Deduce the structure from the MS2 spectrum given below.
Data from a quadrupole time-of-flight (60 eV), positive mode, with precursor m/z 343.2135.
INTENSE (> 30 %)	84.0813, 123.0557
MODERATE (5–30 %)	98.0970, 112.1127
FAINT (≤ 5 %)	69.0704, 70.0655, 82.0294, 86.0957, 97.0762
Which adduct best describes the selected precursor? [M+H]+. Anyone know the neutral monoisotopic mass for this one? 342.2056. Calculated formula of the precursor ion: C19H27N4O2+. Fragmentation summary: 123.0557 C6H7N2O+, 112.1127 C7H14N+, 98.0970 C6H12N+, 84.0813 C5H10N+, 69.0704 C5H9+. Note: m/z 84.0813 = C5H10N+. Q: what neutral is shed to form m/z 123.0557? C13H20N2O. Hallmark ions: 70.0655 = pyrrolinium (proline/pyrrolidine immonium). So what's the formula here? C19H26N4O2. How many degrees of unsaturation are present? 9. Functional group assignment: amide, tertiary amine, benzene ring, pyrrolidine, pyrazole. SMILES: C(COc1ccc(NC(=O)c2cnn(C)c2C)cc1)N1CCC(C)C1.
